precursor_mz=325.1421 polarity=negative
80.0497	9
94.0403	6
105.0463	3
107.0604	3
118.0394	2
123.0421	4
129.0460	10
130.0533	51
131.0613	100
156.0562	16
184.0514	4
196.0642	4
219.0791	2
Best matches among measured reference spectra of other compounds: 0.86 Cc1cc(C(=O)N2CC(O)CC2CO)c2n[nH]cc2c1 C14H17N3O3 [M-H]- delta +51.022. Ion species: [M-H]-. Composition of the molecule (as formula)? C16H18N6O2. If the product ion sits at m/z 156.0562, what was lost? C7H11N3O2. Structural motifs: amide; methoxy; benzene ring; pyrrolidine; pyrazole. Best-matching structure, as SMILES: COC1CN(C(=O)c2cc(C)cc3c[nH]nc23)CC1c1c[nH]nn1. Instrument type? Bruker timsTOF Pro 2. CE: 60 eV. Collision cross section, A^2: 190.4.
